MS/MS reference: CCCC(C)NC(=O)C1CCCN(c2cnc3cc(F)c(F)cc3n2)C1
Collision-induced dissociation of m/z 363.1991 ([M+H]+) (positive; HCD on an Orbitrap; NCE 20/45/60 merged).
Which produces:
{67.0541, 350}
{94.0650, 258}
{183.0365, 192}
{194.0524, 188}
{220.0681, 224}
{248.0995, 477}
{276.0946, 299}
{363.1988, 1000}
